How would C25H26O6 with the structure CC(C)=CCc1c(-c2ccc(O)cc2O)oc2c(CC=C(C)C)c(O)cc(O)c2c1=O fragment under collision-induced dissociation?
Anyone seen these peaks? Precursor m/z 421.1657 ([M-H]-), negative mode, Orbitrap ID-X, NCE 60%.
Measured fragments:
<peak_mz>65.003 109.030 109.066 121.030 133.030 133.066 151.077 163.004 175.004 175.076 219.066 255.065 283.024 297.039 299.128 309.039</peak_mz>
<y>23 100 23 19 23 37 23 41 98 21 53 20 30 22 40 66</y>
<label>"" "C6H5O2-" "" "" "" "" "" "" "" "" "" "C15H11O4-" "C15H7O6-" "C16H9O6-" "C18H19O4-" "C17H9O6-"</label>
